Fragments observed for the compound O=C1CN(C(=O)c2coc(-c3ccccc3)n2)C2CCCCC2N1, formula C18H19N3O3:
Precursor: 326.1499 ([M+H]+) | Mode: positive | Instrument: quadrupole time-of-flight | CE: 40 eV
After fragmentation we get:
81.070|0.08
98.099|0.04
105.035|0.06
110.096|0.12
116.050|0.57
144.046|0.30
146.061|0.03
172.040|1.00
189.069|0.06
269.118|0.02
269.126|0.03
326.147|0.02
